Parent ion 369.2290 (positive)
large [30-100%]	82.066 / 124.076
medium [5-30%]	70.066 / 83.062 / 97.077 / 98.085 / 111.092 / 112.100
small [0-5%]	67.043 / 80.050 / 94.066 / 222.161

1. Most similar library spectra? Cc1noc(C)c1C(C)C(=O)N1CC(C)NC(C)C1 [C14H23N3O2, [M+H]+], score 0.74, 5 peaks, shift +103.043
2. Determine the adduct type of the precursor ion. [M+H]+
3. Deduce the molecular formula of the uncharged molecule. C21H28N4O2
4. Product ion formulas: 124.076 C7H10NO+, 98.085 C5H10N2+, 97.077 C5H9N2+, 82.066 C5H8N+, 70.066 C4H8N+
5. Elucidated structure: Cc1noc(C)c1CCN1CCN(CC(=O)N2CCc3ccccc32)CC1
6. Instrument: Bruker timsTOF Pro 2
7. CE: 60 eV
8. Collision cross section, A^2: 188.2
